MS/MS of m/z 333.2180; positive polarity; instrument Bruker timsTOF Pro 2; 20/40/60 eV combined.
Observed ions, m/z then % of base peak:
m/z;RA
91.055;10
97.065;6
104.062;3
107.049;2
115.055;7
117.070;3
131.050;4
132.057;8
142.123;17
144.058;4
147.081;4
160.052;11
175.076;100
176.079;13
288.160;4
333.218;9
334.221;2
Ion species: [M+H]+. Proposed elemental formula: C19H28N2O3. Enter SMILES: COc1cccc2cc(C(C)NCC3(N(C)C)CCOCC3)oc12.
